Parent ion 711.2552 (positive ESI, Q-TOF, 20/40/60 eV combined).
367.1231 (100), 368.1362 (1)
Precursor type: [2M+Na]+. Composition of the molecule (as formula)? C19H18F2N2O2.
